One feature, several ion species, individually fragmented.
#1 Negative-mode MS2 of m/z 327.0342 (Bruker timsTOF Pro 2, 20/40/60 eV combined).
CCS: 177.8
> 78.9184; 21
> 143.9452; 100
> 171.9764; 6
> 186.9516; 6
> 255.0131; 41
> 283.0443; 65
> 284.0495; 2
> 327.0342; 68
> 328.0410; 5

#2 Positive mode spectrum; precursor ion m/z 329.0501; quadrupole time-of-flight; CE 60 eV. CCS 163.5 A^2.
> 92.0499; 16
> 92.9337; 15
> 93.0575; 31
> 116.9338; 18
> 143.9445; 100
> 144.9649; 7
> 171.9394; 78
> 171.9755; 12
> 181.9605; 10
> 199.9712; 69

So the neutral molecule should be 328.0415 from 327.0342 as [M-H]-; 328.0428 from 329.0501 as [M+H]+.
1. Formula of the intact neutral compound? C13H17BrN2O3
2. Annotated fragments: from the [M-H]- precursor, 283.0443 C12H16BrN2O-; 255.0131 C10H12BrN2O-; 171.9764 C6H7BrN-; 143.9452 C4H3BrN-; 78.9184 Br-
3. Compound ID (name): 1-(4-bromo-1-ethyl-1H-pyrrole-2-carbonyl)piperidine-3-carboxylic acid
4. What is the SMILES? CCn1cc(Br)cc1C(=O)N1CCCC(C(=O)O)C1
